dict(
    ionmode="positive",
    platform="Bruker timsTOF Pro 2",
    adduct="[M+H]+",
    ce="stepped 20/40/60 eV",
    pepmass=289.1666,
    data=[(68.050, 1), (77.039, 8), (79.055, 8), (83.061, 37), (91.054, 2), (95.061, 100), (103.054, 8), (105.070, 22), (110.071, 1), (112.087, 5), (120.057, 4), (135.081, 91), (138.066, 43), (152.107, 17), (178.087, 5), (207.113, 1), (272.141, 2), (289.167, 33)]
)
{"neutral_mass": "288.1586", "precursor_ion": "C15H21N4O2+", "diagnostic_ions": "77.039 = phenyl", "formula": "C15H20N4O2", "rdbe": "8", "smiles": "COc1ccccc1CCNC(=O)NCc1ccnn1C"}
